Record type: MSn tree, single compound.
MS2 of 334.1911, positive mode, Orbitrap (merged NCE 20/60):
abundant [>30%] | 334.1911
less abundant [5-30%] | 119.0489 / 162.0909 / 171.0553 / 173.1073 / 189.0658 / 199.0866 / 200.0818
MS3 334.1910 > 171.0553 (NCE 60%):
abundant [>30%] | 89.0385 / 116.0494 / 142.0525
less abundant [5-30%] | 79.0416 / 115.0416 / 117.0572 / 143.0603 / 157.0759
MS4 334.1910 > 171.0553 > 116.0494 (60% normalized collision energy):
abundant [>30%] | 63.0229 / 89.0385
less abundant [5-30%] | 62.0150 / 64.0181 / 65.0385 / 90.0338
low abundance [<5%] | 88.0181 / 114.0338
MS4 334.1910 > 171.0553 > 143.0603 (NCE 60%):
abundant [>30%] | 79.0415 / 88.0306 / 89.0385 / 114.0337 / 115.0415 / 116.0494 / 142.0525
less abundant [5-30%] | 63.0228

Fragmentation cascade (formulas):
C21H24N3O+ -(C11H17N)-> C10H7N2O+ -(C2HNO)-> C8H6N+
C21H24N3O+ -(C11H17N)-> C10H7N2O+ -(CO)-> C9H7N2+
Which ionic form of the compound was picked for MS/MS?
[M+H]+
State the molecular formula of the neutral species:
C21H23N3O
Tentative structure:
CCn1cc(-c2ccncc2)cc1C(=O)NCc1cc(C)ccc1C
Name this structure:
N-[(2,5-DIMETHYLPHENYL)METHYL]-1-ETHYL-4-(PYRIDIN-4-YL)-1H-PYRROLE-2-CARBOXAMIDE
